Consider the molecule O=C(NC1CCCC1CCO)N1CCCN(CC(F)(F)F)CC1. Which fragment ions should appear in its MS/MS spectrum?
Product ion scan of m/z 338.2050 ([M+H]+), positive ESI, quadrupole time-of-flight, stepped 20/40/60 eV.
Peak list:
183.1112 | 100
140.0687 | 14
338.2056 | 8
126.0529 | 8
155.0796 | 7
181.0590 | 6
95.0856 | 6
Collision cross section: 171.3
